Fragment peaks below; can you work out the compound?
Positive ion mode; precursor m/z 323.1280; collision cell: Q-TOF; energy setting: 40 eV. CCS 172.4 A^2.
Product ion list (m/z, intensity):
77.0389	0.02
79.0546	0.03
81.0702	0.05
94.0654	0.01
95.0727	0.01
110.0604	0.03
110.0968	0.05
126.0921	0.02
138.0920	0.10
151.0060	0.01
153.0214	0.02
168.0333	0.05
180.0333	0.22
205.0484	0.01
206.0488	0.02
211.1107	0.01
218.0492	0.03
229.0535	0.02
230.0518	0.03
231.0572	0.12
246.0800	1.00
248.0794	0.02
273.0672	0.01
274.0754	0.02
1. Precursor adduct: [M+H]+
2. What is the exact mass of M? 322.1197
3. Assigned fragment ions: 246.0800 C13H13ClN3+; 180.0333 C8H7ClN3+; 138.0920 C8H12NO+
4. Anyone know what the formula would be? C15H19ClN4O2
5. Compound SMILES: CNC(=O)CC1(O)CCCN(c2ncc(Cl)c(C)c2C#N)C1
